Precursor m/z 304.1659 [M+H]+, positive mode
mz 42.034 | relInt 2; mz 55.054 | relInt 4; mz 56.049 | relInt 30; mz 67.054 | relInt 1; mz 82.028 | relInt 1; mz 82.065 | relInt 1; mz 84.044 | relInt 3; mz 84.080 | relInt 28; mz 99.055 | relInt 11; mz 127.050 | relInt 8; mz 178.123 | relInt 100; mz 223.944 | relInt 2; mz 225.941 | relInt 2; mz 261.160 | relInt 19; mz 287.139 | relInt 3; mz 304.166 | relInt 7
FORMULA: C16H21N3O3
PRECURSOR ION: C16H22N3O3+
NEUTRAL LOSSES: CHNO (isocyanic acid) to 261.160
SMILES: NC(=O)NC1(C(=O)N2CCC(c3ccc(O)cc3)CC2)CC1
INSTRUMENT: Orbitrap ID-X
COLLISION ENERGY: stepped or merged NCE 15/20/60
